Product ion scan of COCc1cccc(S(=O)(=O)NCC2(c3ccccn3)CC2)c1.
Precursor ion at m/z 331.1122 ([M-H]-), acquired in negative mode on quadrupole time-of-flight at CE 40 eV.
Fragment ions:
DOMINANT, > 30 % | 118.0657 121.0659 185.0275 200.0388 331.1113
INTERMEDIATE, 5–30 % | 107.0498 136.0774 143.0390 144.0543
MINOR, ≤ 5 % | 108.0436 138.0145 206.0988
